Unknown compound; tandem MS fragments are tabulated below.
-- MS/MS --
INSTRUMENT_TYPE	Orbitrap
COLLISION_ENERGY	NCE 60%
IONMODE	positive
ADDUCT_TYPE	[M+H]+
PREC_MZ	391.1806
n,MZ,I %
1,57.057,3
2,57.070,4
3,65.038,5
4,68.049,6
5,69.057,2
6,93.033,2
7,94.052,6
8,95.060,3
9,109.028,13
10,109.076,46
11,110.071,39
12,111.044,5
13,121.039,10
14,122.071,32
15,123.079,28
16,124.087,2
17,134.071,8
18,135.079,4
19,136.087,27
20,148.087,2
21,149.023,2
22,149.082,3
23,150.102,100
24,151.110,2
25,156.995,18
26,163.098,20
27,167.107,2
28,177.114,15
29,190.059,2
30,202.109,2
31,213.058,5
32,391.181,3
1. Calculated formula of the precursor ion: C19H27N4O3S+
2. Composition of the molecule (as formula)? C19H26N4O3S
3. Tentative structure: CCCCOc1ccc(S(=O)(=O)N2CCN(c3ncncc3C)CC2)cc1
